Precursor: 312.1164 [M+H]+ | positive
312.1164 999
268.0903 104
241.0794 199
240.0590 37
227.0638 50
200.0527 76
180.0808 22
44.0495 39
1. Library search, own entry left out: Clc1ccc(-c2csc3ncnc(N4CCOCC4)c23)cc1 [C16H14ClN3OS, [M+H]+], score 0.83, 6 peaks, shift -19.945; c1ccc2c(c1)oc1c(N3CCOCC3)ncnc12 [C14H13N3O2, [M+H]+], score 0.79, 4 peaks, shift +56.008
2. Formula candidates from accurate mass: C17H17N3OS (-0.4 ppm), C16H19ClFNO2 (+0.9 ppm), C12H17F4N3S (+3.8 ppm), C14H18FN3O2S (-4.0 ppm), C12H12F3N7 (-4.8 ppm); 18 CHNOPSFCl formulas within 5 ppm
3. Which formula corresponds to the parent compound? C17H17N3OS
4. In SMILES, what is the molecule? Cc1sc2ncnc(N3CCOCC3)c2c1-c1ccccc1
5. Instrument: Orbitrap ID-X, MSn scans merged into one pseudo-MS2
6. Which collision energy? NCE 15/20/40/60 merged
